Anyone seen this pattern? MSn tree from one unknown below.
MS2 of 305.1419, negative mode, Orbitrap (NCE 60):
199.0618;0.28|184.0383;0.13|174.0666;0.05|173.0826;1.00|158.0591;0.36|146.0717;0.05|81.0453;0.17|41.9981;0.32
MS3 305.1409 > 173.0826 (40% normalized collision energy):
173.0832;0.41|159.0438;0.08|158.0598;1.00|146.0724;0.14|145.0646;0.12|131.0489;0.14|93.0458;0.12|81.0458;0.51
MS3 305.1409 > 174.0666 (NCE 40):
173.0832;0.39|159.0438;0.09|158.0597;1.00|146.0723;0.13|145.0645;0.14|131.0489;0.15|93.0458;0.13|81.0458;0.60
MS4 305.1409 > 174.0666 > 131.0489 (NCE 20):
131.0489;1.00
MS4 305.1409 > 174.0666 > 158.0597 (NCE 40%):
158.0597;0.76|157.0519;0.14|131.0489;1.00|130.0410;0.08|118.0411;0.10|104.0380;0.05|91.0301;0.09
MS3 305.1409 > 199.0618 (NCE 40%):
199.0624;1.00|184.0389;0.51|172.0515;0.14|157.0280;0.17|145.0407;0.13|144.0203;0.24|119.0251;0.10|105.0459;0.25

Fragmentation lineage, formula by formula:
C18H17N4O- -(C9H8O)-> C9H9N4-
C18H17N4O- -(C8H10)-> C10H7N4O-
Question: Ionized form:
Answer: [M-H]-
Question: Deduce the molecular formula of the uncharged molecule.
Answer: C18H18N4O
Question: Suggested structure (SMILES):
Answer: Cc1ccc(C)c(C(=O)Nc2ccc(-n3ccnc3C)nc2)c1
